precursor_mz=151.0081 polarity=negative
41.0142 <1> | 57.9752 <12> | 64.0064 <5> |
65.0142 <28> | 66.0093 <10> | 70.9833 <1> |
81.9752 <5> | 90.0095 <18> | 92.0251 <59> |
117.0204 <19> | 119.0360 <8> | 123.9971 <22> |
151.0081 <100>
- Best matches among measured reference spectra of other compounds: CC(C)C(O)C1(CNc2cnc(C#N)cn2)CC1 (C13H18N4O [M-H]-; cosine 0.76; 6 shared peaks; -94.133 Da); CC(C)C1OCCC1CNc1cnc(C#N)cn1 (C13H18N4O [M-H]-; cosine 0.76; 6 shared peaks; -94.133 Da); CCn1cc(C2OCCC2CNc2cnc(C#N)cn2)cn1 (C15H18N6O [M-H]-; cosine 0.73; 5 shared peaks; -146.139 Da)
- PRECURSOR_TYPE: [M-H]-
- Which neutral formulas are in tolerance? C4H6ClFN2O (+0.7 ppm), C3H6FN2O2P (+1.9 ppm), C5H4N4S (-1.9 ppm), C6H10Cl2 (-3.8 ppm)
- Predicted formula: C5H4N4S
- Identify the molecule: mercaptopurine
- 2D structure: Sc1ncnc2nc[nH]c12
- Instrument: Orbitrap ID-X, MSn scans merged into one pseudo-MS2
- CE: merged NCE 20/40/45/60
